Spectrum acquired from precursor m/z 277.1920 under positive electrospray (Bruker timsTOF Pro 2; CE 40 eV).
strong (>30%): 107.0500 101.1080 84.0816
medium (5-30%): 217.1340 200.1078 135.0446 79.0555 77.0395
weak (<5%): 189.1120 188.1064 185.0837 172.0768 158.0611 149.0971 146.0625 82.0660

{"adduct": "[M+H]+", "formula": "C16H24N2O2", "precursor_ion": "C16H25N2O2+", "fragments": "107.0500 C7H7O+, 101.1080 C5H13N2+, 84.0816 C5H10N+", "groups": "amide, primary amine, benzene ring, pyrrolidine", "smiles": "C(N)C1CCN(C(=O)Cc2ccccc2OC(C)C)C1"}
